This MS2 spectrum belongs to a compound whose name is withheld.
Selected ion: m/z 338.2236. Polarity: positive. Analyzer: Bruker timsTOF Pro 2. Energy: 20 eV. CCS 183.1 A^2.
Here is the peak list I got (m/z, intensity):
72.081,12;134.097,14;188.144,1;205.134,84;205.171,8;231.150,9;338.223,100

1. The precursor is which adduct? [M+H]+
2. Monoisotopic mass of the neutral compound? 337.2154
3. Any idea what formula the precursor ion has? C21H28N3O+
4. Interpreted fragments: 231.150 C14H19N2O+; 205.171 C13H21N2+; 205.134 C12H17N2O+; 134.097 C9H12N+; 72.081 C4H10N+
5. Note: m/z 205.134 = C12H17N2O+
6. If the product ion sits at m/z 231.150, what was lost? C7H9N
7. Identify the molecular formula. C21H27N3O
8. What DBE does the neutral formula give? 10
9. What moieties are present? tertiary amine; urea; benzene ring
10. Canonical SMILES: c1ccc(CNC(=O)NCC(C)(C)N2CCc3ccccc3C2)cc1
